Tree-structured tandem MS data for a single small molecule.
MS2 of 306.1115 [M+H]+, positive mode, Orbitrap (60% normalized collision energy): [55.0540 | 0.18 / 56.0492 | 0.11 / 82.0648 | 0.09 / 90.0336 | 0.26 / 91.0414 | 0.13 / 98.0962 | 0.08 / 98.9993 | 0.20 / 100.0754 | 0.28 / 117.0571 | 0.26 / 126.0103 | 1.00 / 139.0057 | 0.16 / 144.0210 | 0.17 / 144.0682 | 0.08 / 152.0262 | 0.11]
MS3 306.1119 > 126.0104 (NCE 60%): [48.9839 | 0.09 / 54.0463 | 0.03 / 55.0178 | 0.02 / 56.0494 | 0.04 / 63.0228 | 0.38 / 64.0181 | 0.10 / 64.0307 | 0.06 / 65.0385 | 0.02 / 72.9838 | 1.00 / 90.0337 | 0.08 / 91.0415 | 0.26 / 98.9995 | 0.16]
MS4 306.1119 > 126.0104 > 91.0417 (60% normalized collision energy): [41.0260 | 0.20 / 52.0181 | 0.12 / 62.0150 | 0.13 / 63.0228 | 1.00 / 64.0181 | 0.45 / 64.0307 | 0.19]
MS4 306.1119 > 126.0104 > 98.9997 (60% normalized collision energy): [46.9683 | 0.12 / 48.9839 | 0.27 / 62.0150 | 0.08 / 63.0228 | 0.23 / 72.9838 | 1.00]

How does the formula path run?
C14H17ClN5O+ -(C8H12N4O)-> C6H5ClN+ -(Cl)-> C6H5N+
C14H17ClN5O+ -(C8H12N4O)-> C6H5ClN+ -(CHN)-> C5H4Cl+
Question: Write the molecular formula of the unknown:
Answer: C14H16ClN5O
Question: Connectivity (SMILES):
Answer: O=C1CCCCN1Cc1cn(Cc2cncc(Cl)c2)nn1
